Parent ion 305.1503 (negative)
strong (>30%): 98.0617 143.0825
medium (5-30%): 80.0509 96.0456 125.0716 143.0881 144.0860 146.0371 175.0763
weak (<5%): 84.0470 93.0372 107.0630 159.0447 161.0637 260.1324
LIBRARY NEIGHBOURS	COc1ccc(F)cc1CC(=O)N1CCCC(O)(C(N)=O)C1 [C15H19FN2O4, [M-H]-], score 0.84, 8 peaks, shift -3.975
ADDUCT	[M-H]-
NEUTRAL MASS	306.1580
CANDIDATE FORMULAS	C14H24F2N2OS (-0.5 ppm), C16H22N2O4 (-1.2 ppm), C16H25ClF2O (+4.5 ppm), C15H25F2O2P (+5.1 ppm), C14H27FN2S2 (-7.8 ppm); 25 CHNOPSFCl formulas within 10 ppm
FORMULA	C16H22N2O4
SMILES	COc1ccc(CCC(=O)N2CCCC(O)(C(N)=O)C2)cc1
INSTRUMENT	Bruker timsTOF Pro 2
COLLISION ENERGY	40 eV
CCS	178.2
